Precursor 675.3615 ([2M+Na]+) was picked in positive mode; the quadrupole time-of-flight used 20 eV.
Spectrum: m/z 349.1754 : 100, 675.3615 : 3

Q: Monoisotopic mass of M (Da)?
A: 326.1855
Q: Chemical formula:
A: C17H22N6O
